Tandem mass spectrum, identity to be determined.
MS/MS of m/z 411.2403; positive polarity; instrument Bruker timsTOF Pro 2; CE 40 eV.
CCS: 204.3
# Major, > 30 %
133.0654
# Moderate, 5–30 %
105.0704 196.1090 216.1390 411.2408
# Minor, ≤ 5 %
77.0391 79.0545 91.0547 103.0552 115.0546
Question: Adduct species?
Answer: [M+H]+
Question: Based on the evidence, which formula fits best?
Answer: C23H30N4O3
Question: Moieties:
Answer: amide; alcohol; aniline nitrogen; benzene ring; piperidine
Question: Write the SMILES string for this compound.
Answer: CCc1ccccc1C(=O)N1CCCC(n2ncc(N3CCC(O)CC3)cc2=O)C1
